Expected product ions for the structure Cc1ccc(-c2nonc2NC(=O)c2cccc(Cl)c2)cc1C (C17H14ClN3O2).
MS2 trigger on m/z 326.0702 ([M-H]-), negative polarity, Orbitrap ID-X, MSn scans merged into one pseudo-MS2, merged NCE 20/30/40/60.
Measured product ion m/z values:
ProductMz = 179.0015 41.9981 194.9958 326.0692 151.0062 135.9957 57.9930
rel. int. = 100 96 82 43 12 2 2
